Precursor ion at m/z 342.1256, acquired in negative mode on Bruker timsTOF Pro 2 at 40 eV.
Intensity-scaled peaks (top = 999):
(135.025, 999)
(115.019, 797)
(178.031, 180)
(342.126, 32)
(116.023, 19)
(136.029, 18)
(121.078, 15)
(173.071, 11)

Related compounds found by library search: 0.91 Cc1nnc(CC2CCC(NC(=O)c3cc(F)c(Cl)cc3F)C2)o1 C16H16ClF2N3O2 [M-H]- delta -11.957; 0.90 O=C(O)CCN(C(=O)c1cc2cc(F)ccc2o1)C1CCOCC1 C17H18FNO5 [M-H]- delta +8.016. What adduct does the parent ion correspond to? [M-H]-. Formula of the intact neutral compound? C18H18FN3O3. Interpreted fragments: 178.031 C9H5FNO2-; 135.025 C8H4FO-; 115.019 C8H3O-. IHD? 11. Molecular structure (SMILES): Cn1nccc1C1OCCC1CNC(=O)c1ccc(F)c2occc12.
